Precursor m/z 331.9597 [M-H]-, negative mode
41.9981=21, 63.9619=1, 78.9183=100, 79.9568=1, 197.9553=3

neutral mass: 332.9670
formula: C11H12BrNO4S
fragments: 197.9553 C7H5BrNO-; 78.9183 Br-; 41.9981 CNO-
rdbe: 6
smiles: O=C(NS(=O)(=O)C1CCOC1)c1ccc(Br)cc1
instrument: Orbitrap ID-X
collision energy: 60% (normalized)
